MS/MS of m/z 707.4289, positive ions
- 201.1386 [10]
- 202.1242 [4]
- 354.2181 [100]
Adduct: [2M+H]+
Formula: C21H27N3O2
Fragments: 354.2181 C21H28N3O2+; 201.1386 C13H17N2+
Groups: amide; benzene ring; pyridine; piperidine
Smiles: C(C)(C)c1c(C)nc2ccccc2c1NC(=O)C1CCCN(C(C)=O)C1
Name: 1-acetyl-N-[2-methyl-3-(propan-2-yl)quinolin-4-yl]piperidine-3-carboxamide
Instrument: Bruker timsTOF Pro 2
Collision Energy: stepped 20/40/60 eV
Ccs: 261.3
